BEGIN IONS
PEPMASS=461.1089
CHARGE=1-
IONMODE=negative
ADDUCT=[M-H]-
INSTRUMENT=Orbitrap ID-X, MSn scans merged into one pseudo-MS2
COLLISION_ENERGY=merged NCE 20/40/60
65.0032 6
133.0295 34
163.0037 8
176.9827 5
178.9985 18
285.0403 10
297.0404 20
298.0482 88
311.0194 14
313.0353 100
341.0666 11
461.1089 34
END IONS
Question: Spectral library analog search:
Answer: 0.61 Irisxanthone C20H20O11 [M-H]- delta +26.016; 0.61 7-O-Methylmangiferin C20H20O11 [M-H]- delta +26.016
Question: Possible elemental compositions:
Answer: C22H22O11 (-0.1 ppm), C14H17F3N10O3S (+0.8 ppm), C20H18N10S2 (+1.0 ppm), C22H26Cl2F2O4 (-3.1 ppm), C24H22N4O2S2 (-4.9 ppm); 179 CHNOPSFCl formulas within 5 ppm
Question: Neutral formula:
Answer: C22H22O11
Question: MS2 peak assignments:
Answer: 313.0353 C16H9O7-, 298.0482 C16H10O6-, 297.0404 C16H9O6-
Question: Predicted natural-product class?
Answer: Shikimates and Phenylpropanoids > Flavonoids > Flavones
Question: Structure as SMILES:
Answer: COc1cc2oc(-c3ccc(O)c(O)c3)cc(=O)c2c(O)c1C1OC(CO)C(O)C(O)C1O
Question: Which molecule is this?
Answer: Swertiajaponin
